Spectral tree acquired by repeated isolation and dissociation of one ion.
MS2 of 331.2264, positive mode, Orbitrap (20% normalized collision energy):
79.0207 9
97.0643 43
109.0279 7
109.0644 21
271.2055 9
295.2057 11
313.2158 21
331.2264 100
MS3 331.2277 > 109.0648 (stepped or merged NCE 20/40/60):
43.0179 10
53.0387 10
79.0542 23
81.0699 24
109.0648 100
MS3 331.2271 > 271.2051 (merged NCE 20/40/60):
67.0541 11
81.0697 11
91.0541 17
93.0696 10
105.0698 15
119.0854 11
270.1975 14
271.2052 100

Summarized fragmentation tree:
C21H31O3+ -(C14H22O2)-> C7H9O+
C21H31O3+ -(C2H4O2)-> C19H27O+
1. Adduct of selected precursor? [M+H]+
2. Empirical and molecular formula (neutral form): C21H30O3
3. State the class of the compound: Pregnane steroids
4. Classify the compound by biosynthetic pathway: Terpenoids > Steroids > Pregnane steroids
5. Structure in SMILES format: CC(=O)C1(O)CCC2C3CCC4=CC(=O)CCC4(C)C3CCC21C
6. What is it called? hydroxyprogesterone
